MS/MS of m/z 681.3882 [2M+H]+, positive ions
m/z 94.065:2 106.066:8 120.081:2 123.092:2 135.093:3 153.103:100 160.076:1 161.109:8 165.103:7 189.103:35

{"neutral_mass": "340.1899", "formula": "C19H24N4O2", "smiles": "Cn1cc(C2OCCC2CNC2CCN(c3ccccc3)C2=O)cn1", "instrument": "Bruker timsTOF Pro 2", "collision_energy": "60 eV", "ccs": "253.9"}
